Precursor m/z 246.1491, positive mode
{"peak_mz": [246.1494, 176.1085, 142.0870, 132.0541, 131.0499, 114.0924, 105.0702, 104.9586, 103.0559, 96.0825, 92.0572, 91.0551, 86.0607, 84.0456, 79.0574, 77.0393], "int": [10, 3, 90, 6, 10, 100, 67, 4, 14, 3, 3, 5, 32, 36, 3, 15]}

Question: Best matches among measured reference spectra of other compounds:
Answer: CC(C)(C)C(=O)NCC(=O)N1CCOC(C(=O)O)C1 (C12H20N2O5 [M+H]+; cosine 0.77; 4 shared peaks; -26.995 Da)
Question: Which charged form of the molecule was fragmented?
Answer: [M+H-NH3]+
Question: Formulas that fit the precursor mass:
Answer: C15H22N2O2 (+0.9 ppm), C8H22N8S (-1.7 ppm), C10H23ClN6 (+4.2 ppm), C13H27O3P (-5.4 ppm); 7 CHNOPSFCl formulas within 10 ppm
Question: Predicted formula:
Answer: C15H22N2O2
Question: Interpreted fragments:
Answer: 142.0870 C7H12NO2+; 131.0499 C9H7O+; 114.0924 C6H12NO+; 105.0702 C8H9+; 103.0559 C8H7+; 86.0607 C4H8NO+; 84.0456 C4H6NO+; 77.0393 C6H5+
Question: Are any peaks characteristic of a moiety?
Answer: 91.0551 = benzyl/tropylium; 77.0393 = phenyl
Question: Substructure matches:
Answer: amide; primary amine; benzene ring
Question: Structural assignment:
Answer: CC1CN(C(=O)CC(N)c2ccccc2)CCCO1
Question: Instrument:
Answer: Bruker timsTOF Pro 2
Question: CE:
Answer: stepped 20/40/60 eV
Question: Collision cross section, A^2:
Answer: 155.2
